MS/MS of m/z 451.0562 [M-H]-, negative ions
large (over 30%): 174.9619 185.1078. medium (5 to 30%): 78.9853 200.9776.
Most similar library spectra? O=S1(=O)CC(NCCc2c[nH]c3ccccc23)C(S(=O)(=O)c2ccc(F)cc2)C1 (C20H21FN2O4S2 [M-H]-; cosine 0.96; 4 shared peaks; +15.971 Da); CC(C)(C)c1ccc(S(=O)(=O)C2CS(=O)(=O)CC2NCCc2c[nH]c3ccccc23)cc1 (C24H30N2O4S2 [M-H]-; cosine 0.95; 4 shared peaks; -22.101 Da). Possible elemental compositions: C16H9ClF4N10 (-0.3 ppm), C20H21ClN2O4S2 (+0.8 ppm), C23H14F2N2O4S (-1.7 ppm), C13H23ClF5O5PS (+4.9 ppm); 206 CHNOPSFCl formulas within 5 ppm. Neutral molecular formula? C20H21ClN2O4S2. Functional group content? sulfone, secondary amine, benzene ring, indole, aryl chloride. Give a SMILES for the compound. O=S1(=O)CC(NCCc2c[nH]c3ccccc23)C(S(=O)(=O)c2ccc(Cl)cc2)C1. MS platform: Orbitrap ID-X. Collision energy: 15% (normalized).
